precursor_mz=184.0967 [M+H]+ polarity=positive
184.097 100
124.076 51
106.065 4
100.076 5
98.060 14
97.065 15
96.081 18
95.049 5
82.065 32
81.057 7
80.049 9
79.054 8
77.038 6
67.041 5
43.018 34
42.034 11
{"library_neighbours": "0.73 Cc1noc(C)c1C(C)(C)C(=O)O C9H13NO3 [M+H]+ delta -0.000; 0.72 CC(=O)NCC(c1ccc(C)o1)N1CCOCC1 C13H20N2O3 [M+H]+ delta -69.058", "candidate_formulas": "C7H15F2NS (+0.5 ppm), C9H13NO3 (-0.7 ppm), C4H14ClN5O (+4.0 ppm)", "formula": "C9H13NO3", "smiles": "o1nc(C)c(C(C)CC(=O)O)c1C", "instrument": "Orbitrap ID-X, MSn scans merged into one pseudo-MS2", "collision_energy": "NCE 20/30/40/60 merged"}
